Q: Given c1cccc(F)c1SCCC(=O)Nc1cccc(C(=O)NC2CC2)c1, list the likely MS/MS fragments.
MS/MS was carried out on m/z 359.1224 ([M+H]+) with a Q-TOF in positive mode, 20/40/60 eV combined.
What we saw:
92.0499|14,118.0655|10,120.0449|33,127.0017|17,141.0174|10,155.0330|29,177.1027|16,302.0650|100
